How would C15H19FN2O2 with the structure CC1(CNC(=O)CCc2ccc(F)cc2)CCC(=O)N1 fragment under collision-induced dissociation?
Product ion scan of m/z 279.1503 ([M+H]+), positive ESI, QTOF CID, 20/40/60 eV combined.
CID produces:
strong, above 30% of base peak at m/z 112.0762 [C6H10NO+]; 129.1026 [C6H13N2O+]; 109.0452 [C7H6F+]; 261.1405 [C15H18FN2O+]; 123.0610 [C8H8F+]; 279.1514 [C15H20FN2O2+].
medium, 5-30% at m/z 103.0548 [C8H7+].
CCS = 161.7
